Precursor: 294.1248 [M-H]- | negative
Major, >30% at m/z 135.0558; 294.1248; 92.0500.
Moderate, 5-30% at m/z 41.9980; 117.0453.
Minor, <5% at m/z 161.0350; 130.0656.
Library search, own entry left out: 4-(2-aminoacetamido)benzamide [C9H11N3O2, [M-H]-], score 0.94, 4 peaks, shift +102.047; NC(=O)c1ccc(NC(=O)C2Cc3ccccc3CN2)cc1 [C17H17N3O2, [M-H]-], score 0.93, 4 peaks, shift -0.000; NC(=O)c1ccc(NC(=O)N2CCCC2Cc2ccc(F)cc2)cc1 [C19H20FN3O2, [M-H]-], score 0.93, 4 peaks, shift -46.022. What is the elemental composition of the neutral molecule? C17H17N3O2. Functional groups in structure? amide; urea; benzene ring. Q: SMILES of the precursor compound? NC(=O)c1ccc(NC(=O)N2CCc3ccccc3C2)cc1. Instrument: Orbitrap ID-X. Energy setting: merged NCE 20/30/60.
